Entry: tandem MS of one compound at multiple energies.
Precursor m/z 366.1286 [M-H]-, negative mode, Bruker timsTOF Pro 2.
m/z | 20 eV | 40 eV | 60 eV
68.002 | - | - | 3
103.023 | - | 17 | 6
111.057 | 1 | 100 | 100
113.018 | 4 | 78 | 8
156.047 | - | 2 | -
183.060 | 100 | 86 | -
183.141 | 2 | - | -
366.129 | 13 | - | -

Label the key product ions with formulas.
183.060 C8H11N2OS-; 113.018 C4H5N2S-
Write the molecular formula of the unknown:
C20H21N3O2S
Enter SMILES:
Cc1ccc2ccccc2c1NC(=O)Cc1csc(NC(=O)C(C)C)n1
